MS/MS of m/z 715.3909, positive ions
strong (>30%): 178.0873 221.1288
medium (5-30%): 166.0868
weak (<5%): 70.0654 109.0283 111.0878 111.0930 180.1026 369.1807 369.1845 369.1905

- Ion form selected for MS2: [2M+Na]+
- Which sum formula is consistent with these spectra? C18H26N4O3
- Molecular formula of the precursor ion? C36H52N8NaO6+
- Key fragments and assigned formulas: 221.1288 C12H17N2O2+, 178.0873 C10H12NO2+, 166.0868 C9H12NO2+
- In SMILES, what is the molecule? Cc1ccoc1C(=O)N1CCCN(Cc2noc(C(C)(C)C)n2)CC1
- Instrument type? Bruker timsTOF Pro 2
- Collision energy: 60 eV
- CCS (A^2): 256.9
